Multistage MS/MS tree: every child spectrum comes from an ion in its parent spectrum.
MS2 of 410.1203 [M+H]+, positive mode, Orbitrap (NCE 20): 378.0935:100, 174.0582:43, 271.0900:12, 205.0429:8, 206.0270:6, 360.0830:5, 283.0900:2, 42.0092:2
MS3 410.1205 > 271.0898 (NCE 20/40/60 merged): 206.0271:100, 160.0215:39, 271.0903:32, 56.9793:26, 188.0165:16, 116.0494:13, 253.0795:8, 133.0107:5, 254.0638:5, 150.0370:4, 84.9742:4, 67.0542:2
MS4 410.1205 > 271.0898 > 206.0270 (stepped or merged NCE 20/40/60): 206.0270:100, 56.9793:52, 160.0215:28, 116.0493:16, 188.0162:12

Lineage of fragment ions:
C18H24N3O4S2+ -(C3H9NO3S)-> C15H15N2OS+
{"formula": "C18H23N3O4S2", "smiles": "COC1(CNC(=O)c2csc(-c3ccccc3)n2)CCN(S(C)(=O)=O)CC1"}
